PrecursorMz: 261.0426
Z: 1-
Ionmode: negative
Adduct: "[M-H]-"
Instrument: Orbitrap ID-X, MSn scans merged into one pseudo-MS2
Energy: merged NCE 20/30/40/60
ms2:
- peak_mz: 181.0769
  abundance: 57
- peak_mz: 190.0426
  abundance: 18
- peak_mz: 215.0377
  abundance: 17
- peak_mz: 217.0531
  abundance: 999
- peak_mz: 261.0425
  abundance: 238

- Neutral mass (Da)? 262.0509
- What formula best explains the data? C13H11ClN2O2
- Fragment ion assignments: 217.0531 C12H10ClN2-; 181.0769 C12H9N2-
- Class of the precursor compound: Organoheterocyclic compounds > Pyridines and derivatives > Pyridinecarboxylic acids and derivatives
- Substructure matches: carboxylic acid; aniline nitrogen; benzene ring; pyridine; aryl chloride
- SMILES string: Cc1c(Cl)cccc1Nc1ncccc1C(=O)O
- Common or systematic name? Clonixin
